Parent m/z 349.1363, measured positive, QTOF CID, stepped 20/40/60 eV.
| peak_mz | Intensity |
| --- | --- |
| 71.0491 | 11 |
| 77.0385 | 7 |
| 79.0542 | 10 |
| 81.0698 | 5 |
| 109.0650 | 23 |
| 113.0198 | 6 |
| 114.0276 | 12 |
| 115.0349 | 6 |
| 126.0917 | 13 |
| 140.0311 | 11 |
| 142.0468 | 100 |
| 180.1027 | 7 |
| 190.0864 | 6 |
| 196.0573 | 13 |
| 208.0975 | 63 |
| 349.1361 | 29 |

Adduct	[M+H]+
Neutral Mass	348.1285
Diagnostic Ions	77.0385 = phenyl
Formula	C18H18F2N2O3
Rdbe	10
Groups	amide; lactam; benzene ring; aryl fluoride; alkyne
Smiles	C#CC(NC(=O)C1CC(=O)N(c2ccc(F)c(F)c2)C1)C1CCCO1
